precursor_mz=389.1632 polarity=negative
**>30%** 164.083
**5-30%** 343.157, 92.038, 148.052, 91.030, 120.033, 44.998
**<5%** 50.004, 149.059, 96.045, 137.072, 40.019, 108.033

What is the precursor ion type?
[M+HCOO]-
Molecule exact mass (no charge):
344.1649
Candidate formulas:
C9H23F2N8O2P (+0.1 ppm), C18H21FN4O2 (+0.4 ppm), C18H29FOS2 (+1.8 ppm), C10H25FN6O4S (+2.3 ppm), C13H21F5N4O (+4.2 ppm); 27 CHNOPSFCl formulas within 5 ppm
What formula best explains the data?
C18H21FN4O2
Losses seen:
CH2O2 (formic acid from the adduct) to 343.157
RDBE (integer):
10
Annotation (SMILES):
c1cc(NC(=O)NC(C)c2ccc(F)cc2C)ncc1C(=O)N(C)C
MS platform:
Orbitrap ID-X, MSn scans merged into one pseudo-MS2
Collision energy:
stepped or merged NCE 15/20/40/60
